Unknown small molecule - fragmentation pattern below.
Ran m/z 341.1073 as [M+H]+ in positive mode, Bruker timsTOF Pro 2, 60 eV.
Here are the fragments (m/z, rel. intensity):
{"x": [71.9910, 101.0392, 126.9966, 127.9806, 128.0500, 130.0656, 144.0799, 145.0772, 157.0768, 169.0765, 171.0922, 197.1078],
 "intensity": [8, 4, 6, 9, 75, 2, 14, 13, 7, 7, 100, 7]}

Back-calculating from [M+H]+, 341.1073 - 1.0073 yields a neutral mass of 340.1000 Da.
90 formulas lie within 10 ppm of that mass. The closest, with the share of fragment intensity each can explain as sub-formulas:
C14H17FN4O3S -1.5 ppm, 100%
C17H16N4O2S +1.8 ppm, 100%
C15H21N2O3PS -3.0 ppm, 100%
C16H21ClN2O2S -3.5 ppm, 100%
Equal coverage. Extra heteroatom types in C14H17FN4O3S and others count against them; C17H16N4O2S stands (+1.8 ppm, RDBE 12).
Formulas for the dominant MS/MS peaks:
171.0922 C11H11N2+, loss of C6H6N2O2S
169.0765 C11H9N2+, loss of C6H8N2O2S
157.0768 C10H9N2+, loss of C7H8N2O2S
145.0772 C9H9N2+, loss of C8H8N2O2S
128.0500 C9H6N+, loss of C8H11N3O2S
127.9806 C4H2NO2S+, loss of C13H15N3
71.9910 C2H2NS+, loss of C15H15N3O2
Thus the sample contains 4-[4-(quinolin-2-yl)piperazine-1-carbonyl]-2,3-dihydro-1,3-thiazol-2-one (C17H16N4O2S), drawn as O=C(c1csc(=O)[nH]1)N1CCN(c2ccc3ccccc3n2)CC1.
